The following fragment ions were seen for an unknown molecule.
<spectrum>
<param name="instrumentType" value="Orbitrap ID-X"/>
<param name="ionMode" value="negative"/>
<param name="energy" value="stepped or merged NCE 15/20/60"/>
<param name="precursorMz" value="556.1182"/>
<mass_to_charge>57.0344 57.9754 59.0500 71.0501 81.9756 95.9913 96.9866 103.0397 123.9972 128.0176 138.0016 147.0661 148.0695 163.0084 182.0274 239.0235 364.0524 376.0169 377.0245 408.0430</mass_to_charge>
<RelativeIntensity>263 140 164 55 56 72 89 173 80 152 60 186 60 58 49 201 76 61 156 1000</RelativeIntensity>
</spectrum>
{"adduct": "[M-H]-", "formula": "C21H27N5O9S2", "smiles": "COCC1=C(C(=O)OC(C)OC(=O)OC(C)C)N2C(=O)C(NC(=O)C(=NOC)c3csc(N)n3)C2SC1", "name": "cefpodoxime proxetil"}
